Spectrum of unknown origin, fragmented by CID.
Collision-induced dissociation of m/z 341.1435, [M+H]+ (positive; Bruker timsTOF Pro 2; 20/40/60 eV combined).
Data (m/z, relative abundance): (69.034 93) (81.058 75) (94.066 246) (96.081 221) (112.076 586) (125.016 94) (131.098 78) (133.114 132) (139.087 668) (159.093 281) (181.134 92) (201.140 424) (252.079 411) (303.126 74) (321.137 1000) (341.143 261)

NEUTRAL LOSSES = FH (hydrogen fluoride) to 321.137
FORMULA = C17H22ClFN2O2
SMILES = CC1(F)CNCCN(C(=O)C2CCOC2c2ccc(Cl)cc2)C1
